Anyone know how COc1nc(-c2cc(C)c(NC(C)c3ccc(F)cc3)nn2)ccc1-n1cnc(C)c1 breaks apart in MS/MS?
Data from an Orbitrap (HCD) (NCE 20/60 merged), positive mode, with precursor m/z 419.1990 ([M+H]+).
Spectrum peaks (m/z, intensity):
419.1993 / 100 [C23H24FN6O+]
297.1464 / 11 [C15H17N6O+]
282.1255 / 7
268.1320 / 7
267.1245 / 76
253.1087 / 54
252.1008 / 30
240.1139 / 17
238.0852 / 25
228.1002 / 6
227.1057 / 8
226.0977 / 37 [C13H12N3O+]
214.0977 / 54
188.0823 / 6 [C10H10N3O+]
176.0819 / 12 [C9H10N3O+]
171.0551 / 11 [C10H7N2O+]
160.0866 / 7 [C9H10N3+]
123.0600 / 17 [C8H8F+]
103.0540 / 9 [C8H7+]
83.0600 / 10 [C4H7N2+]
